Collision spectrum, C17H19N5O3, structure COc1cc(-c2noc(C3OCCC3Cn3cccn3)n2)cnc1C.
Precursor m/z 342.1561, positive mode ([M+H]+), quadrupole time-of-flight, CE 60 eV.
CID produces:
intense [over 30%]: 105.045 [C6H5N2+]	134.048	149.072 [C8H9N2O+] | moderate [5 to 30%]: 83.050 [C5H7O+]	106.053 [C6H6N2+]	107.037	122.061 [C7H8NO+]	165.067 | faint [up to 5%]: 81.045 [C4H5N2+]	92.050 [C6H6N+]	121.040 [C6H5N2O+]	121.064	121.076 [C7H9N2+]	150.042	164.083 [C8H10N3O+]	192.078 [C9H10N3O2+]
